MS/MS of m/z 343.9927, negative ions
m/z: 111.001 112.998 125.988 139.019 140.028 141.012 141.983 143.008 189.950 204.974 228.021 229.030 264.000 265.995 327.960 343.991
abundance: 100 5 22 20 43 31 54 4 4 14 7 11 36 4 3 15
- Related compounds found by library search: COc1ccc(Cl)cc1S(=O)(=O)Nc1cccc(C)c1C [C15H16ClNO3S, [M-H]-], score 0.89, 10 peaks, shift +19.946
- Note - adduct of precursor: [M-H]-
- Computed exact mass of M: 344.9993
- Possible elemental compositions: C16H6F2NO4P (-0.8 ppm), C10H14ClFNO5PS (-0.9 ppm), C14H13Cl2NO3S (+1.9 ppm), C9H12FNO8S2 (+3.3 ppm); 119 CHNOPSFCl formulas within 10 ppm
- Anyone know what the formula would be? C14H13Cl2NO3S
- Which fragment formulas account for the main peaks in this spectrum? 141.012 C7H6ClO-; 140.028 C7H7ClN-; 111.001 C6H4Cl-
- Proposed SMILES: COc1ccc(Cl)cc1S(=O)(=O)Nc1cccc(Cl)c1C
- Instrument: Bruker timsTOF Pro 2
- Energy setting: 40 eV
- Collision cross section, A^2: 170.7
